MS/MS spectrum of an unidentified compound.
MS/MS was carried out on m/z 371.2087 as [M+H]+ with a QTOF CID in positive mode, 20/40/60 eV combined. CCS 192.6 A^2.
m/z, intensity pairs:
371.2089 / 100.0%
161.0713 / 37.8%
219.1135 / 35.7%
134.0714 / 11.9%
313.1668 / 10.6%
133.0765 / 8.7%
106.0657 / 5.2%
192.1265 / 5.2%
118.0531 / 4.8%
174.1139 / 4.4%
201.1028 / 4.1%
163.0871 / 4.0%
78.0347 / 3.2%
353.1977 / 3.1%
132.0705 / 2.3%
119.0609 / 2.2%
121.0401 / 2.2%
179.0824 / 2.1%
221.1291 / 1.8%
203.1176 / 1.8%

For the [M+H]+ case the neutral comes to 371.2087 - 1.0073 = 370.2014 Da.
Got 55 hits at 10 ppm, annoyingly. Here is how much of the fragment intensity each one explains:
C13H26N10OS +0.7 ppm, 96%
C20H26N4O3 +2.5 ppm, 98%
C15H27ClN8O +4.8 ppm, 94%
C14H27N8O2P +5.3 ppm, 97%
C13H23FN10O2 +6.7 ppm, 97%
Taking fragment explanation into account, C20H26N4O3 ranks highest (+2.5 ppm; RDBE 10).
Formulas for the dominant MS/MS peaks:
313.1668 C17H21N4O2+, loss of C3H6O
219.1135 C12H15N2O2+, loss of C8H12N2O
161.0713 C9H9N2O+, loss of C11H18N2O2
134.0714 C7H8N3+, loss of C13H19NO3
133.0765 C8H9N2+, loss of C12H18N2O3
Observed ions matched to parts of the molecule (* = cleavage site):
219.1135 *C(=O)c1ccc(N2CC(C)OC(C)C2)nc1
Best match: Cc1cc(C2CCCN2C(=O)c2ccc(N3CC(C)OC(C)C3)nc2)on1 [C20H26N4O3]
